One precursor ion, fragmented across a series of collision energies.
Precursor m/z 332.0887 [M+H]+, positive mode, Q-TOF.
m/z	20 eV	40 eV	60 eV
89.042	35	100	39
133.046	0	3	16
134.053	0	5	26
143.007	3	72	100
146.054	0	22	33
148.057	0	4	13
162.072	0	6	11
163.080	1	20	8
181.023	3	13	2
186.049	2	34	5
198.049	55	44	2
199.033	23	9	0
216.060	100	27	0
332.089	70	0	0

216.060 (C10H12ClFNO+) dominates at low energy and 143.007 (C7H5ClF+) at high energy.
formula: C15H19ClFNO2S
smiles: CCC(SC)C(=O)NC1CCOC1c1ccc(Cl)c(F)c1
